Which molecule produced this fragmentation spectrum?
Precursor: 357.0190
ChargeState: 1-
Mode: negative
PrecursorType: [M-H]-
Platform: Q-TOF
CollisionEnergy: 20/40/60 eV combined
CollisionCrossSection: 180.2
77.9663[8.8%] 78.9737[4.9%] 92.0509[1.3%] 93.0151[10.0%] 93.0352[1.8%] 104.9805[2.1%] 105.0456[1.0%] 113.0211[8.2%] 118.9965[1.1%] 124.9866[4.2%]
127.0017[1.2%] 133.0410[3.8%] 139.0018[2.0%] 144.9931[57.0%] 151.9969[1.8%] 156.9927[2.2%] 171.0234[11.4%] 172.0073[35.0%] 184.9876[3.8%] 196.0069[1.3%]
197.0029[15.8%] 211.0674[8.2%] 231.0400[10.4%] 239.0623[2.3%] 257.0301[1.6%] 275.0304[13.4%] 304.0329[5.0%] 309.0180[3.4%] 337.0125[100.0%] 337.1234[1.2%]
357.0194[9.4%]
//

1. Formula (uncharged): C14H12F2N2O3S2
2. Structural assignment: NS(=O)(=O)c1ccc(NC(=O)CSc2ccc(F)cc2F)cc1
3. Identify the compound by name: 2-[(2,4-difluorophenyl)sulfanyl]-N-(4-sulfamoylphenyl)acetamide
